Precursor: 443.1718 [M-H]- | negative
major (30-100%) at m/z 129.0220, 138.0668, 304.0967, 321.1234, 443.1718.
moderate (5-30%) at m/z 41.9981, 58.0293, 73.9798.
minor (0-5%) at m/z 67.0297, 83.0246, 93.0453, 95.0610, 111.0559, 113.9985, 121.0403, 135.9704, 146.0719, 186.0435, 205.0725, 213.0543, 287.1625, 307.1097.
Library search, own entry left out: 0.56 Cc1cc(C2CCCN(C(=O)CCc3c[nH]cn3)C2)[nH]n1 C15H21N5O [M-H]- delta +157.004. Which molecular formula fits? C20H25ClN8O2. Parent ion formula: C20H24ClN8O2-. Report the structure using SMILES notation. CCc1n[nH]c(C(=O)N2CC(NC(=O)CCc3cn[nH]c3)C(c3cnn(C)c3)C2)c1Cl. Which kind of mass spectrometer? Orbitrap ID-X. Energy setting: NCE 20/45/60 merged.
